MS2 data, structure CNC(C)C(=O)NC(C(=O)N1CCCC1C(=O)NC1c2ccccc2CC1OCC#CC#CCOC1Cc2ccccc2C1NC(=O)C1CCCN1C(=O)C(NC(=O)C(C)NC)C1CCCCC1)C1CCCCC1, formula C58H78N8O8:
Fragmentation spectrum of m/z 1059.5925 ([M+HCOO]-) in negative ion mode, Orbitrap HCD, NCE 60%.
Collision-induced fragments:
strong (>30%): 113.072 114.056 130.066 227.118
medium (5-30%): 115.055 118.066 146.061 148.076 192.139 195.149 200.108 217.134 223.144 245.129
